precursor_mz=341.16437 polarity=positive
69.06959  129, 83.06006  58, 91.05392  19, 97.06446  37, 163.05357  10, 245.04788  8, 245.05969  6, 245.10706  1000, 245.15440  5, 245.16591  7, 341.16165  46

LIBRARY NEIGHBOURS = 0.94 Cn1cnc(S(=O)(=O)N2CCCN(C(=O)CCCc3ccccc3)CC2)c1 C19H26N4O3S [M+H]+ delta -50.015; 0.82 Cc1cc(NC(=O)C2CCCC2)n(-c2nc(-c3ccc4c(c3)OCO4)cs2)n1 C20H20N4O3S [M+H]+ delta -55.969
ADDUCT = [M+H]+
NEUTRAL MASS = 340.1569
FORMULA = C15H24N4O3S
PRECURSOR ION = C15H25N4O3S+
SMILES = Cn1cnc(S(=O)(=O)N2CCCN(C(=O)C3CCCC3)CC2)c1
INSTRUMENT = Orbitrap ID-X
COLLISION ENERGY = 30% (normalized)
